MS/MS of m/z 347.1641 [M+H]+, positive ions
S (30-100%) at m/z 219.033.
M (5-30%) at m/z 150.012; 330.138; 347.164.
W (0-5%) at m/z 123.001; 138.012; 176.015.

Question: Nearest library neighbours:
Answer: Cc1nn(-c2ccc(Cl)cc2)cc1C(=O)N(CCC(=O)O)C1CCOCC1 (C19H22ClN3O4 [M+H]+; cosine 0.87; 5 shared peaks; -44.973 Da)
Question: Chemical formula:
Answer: C18H23ClN4O
Question: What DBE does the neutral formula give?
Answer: 9
Question: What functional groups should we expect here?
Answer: amide; primary amine; benzene ring; piperidine; pyrazole; aryl chloride
Question: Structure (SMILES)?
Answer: Cc1nn(-c2ccc(Cl)cc2)cc1C(=O)N1CCCC(C(C)N)C1
Question: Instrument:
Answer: Bruker timsTOF Pro 2
Question: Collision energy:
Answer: stepped 20/40/60 eV
Question: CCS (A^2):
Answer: 190.8
